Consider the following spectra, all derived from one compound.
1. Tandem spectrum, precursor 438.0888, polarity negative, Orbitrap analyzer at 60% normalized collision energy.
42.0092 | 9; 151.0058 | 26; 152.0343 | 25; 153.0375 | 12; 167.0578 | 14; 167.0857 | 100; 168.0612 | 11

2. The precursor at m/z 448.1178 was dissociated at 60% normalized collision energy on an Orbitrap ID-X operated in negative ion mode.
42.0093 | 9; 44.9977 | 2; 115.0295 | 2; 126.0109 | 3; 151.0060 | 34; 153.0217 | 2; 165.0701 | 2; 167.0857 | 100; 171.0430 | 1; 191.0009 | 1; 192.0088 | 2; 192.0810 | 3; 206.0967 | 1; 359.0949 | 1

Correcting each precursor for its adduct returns 403.1194 from 438.0888 as [M+Cl]-; 403.1196 from 448.1178 as [M+HCOO]-.
{"formula": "C22H18ClN5O", "smiles": "O=C(NCc1nnnn1-c1ccc(Cl)cc1)C(c1ccccc1)c1ccccc1"}
